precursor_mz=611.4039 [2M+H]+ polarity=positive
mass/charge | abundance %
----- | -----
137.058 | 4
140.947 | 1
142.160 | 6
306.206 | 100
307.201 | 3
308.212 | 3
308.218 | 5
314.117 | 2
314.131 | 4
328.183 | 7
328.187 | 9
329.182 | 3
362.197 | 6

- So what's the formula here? C18H27NO3
- Name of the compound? 1-(3-tert-butylpiperidin-1-yl)-2-(3-hydroxy-4-methoxyphenyl)ethan-1-one
- Structure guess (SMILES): COc1ccc(CC(=O)N2CCCC(C(C)(C)C)C2)cc1O
- Instrument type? Bruker timsTOF Pro 2
- CE: 40 eV
- CCS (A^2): 253.3
